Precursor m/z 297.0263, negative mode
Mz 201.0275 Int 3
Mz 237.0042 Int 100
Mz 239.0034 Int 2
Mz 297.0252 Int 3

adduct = [M-H]-
candidate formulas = C13H14O4S2 (+0.8 ppm), C10H10ClF3N2O3 (+1.2 ppm), C8H6F4N4O4 (+3.6 ppm), C9H15Cl2F3O3 (-4.9 ppm), C11H13F3O2S2 (+9.0 ppm); 67 CHNOPSFCl formulas within 10 ppm
formula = C10H10ClF3N2O3
fragments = 237.0042 C8H5ClF3N2O-, 201.0275 C8H4F3N2O-
name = methyl 3-{[3-chloro-5-(trifluoromethyl)pyridin-2-yl]amino}-2-hydroxypropanoate
smiles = COC(=O)C(O)CNc1ncc(C(F)(F)F)cc1Cl
instrument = Bruker timsTOF Pro 2
collision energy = 20 eV
ccs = 156.9
